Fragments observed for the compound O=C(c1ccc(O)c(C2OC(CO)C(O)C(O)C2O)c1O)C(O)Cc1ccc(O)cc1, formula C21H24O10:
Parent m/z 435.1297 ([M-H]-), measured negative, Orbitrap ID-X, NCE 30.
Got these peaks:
151.040 12 C8H7O3-;
190.027 17 C10H6O4-;
191.035 20 C10H7O4-;
209.045 29 C10H9O5-;
221.045 13 C11H9O5-;
297.075 23 C17H13O5-;
315.086 100 C17H15O6-;
345.096 34 C18H17O7-
